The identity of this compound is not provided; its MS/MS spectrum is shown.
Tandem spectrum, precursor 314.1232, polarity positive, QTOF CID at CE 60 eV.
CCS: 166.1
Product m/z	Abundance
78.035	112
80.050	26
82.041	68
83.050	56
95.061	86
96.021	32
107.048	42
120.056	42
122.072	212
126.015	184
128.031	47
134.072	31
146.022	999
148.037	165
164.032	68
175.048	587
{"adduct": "[M+H]+", "neutral_mass": "313.1150", "precursor_ion": "C13H15F3N5O+", "formula": "C13H14F3N5O", "groups": "aniline nitrogen, pyridine, trifluoromethyl", "smiles": "FC(F)(F)c1ccc(NCC2CCOC2c2ncn[nH]2)nc1", "name": "N-{[(2S,3S)-2-(1H-1,2,4-triazol-5-yl)oxolan-3-yl]methyl}-5-(trifluoromethyl)pyridin-2-amine"}
